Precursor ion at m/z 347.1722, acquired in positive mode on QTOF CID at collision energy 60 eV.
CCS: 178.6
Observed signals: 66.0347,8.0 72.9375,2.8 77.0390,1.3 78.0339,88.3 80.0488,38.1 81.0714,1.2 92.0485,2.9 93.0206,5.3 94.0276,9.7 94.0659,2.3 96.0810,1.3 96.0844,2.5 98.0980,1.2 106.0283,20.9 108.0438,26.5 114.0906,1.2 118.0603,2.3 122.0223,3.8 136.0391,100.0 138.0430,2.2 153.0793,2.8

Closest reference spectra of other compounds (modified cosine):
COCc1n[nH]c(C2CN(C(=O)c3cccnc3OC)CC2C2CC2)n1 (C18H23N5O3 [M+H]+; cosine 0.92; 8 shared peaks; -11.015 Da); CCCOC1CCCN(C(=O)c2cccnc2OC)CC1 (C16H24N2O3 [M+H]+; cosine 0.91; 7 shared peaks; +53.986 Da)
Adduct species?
[M+H]+
What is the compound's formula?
C17H22N4O4
Formula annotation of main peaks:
136.0391 C7H6NO2+; 108.0438 C6H6NO+; 106.0283 C6H4NO+; 80.0488 C5H6N+; 78.0339 C5H4N+
The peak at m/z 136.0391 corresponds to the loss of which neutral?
C10H17N3O2
SMILES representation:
COCc1nc(C2CCCCCN2C(=O)c2cccnc2OC)no1
